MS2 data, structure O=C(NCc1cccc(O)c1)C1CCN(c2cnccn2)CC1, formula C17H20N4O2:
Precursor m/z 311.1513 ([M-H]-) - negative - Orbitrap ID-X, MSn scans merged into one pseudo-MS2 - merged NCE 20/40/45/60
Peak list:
{"ions": [[40.019, 59, "C2H2N-"], [41.014, 60], [41.998, 185, "CNO-"], [67.030, 108], [93.035, 44, "C6H5O-"], [94.041, 856, "C4H4N3-"], [119.050, 136, "C8H7O-"], [120.045, 92, "C7H6NO-"], [122.061, 29, "C7H8NO-"], [148.040, 129, "C8H6NO2-"], [204.102, 28, "C12H14NO2-"], [216.103, 118, "C13H14NO2-"], [311.151, 1000, "C17H19N4O2-"]]}
